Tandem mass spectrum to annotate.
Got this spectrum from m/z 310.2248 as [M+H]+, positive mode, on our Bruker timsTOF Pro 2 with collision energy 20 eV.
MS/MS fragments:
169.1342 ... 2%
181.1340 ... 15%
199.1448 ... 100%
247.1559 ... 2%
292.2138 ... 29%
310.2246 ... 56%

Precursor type [M+H]+; M(neutral) = 310.2248 - 1.0073 = 309.2175 Da.
Filtering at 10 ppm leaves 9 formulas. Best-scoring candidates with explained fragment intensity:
C13H32N3O3P -2.0 ppm, 21%
C15H27N5O2 +3.4 ppm, 98%
C12H31N5O2S -7.5 ppm, 21%
On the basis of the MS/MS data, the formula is C15H27N5O2 (+3.4 ppm; 5 rings and double bonds).
Annotated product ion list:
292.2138 C15H26N5O+, loss of water (H2O)
199.1448 C10H19N2O2+, loss of C5H9N3
181.1340 C10H17N2O+, loss of C5H11N3O
Product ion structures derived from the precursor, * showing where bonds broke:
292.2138 *C1(CC(=O)N(C)C)CCCN(Cc2ncnn2C(C)C)C1
199.1448 *CN1CCCC(O)(CC(=O)N(C)C)C1
181.1340 *CN1CCCC(*)(CC(=O)N(C)C)C1
The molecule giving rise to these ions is C1CN(Cc2ncnn2C(C)C)CC(O)(CC(=O)N(C)C)C1 (C15H27N5O2).
